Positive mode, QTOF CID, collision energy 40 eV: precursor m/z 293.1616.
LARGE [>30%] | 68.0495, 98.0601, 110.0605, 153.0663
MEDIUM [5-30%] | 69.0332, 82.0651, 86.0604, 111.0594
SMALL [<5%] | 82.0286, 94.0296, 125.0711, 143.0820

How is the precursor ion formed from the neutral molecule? [M+H]+
Molecular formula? C14H20N4O3
SMILES: O=C(NCc1c(C)noc1C)N(C)Cc1c(C)noc1C
Substance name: 1,3-bis[(3,5-dimethyl-1,2-oxazol-4-yl)methyl]-3-methylurea
